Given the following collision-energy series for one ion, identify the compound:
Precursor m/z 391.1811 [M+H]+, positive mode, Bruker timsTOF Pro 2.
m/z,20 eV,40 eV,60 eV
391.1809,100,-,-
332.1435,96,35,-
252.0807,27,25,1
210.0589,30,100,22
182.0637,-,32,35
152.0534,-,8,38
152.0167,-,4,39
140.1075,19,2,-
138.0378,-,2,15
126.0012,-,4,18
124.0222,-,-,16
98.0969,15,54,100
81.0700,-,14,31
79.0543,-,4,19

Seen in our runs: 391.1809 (C19H27N4O3S+) tops the low-energy scan, 98.0969 (C6H12N+) tops the high-energy scan.
Major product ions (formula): 332.1435 C17H22N3O2S+, 182.0637 C9H12NOS+, 152.0534 C8H10NS+, 152.0167 C7H6NOS+, 140.1075 C8H14NO+, 138.0378 C7H8NS+, 124.0222 C6H6NS+, 98.0969 C6H12N+
Suggest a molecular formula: C19H26N4O3S
Structure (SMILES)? CC(=O)NC1(c2noc(-c3sc(C4CCCOC4)nc3C)n2)CCCCC1
What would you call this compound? N-(1-{5-[4-methyl-2-(oxan-3-yl)-1,3-thiazol-5-yl]-1,2,4-oxadiazol-3-yl}cyclohexyl)acetamide
